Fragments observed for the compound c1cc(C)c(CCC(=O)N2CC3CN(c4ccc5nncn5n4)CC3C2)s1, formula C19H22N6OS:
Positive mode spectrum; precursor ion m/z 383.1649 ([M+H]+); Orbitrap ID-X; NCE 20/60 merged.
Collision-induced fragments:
[m=44.0495 i=4 / m=111.0262 i=45 / m=121.0507 i=8 / m=125.0418 i=3 / m=162.0774 i=3 / m=188.0931 i=2 / m=229.1198 i=8 / m=231.1353 i=33 / m=383.1645 i=100]
